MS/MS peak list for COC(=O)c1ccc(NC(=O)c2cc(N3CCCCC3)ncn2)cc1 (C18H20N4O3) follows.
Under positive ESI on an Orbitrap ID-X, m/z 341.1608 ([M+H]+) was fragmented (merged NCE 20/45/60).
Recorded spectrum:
Big peaks, over 30% at m/z 341.160 / 135.091.
Mid-size peaks, 5 to 30% at m/z 323.150 / 118.065.
Small peaks, up to 5% at m/z 108.080 / 55.054 / 69.070 / 81.044 / 80.049 / 120.044 / 107.060.
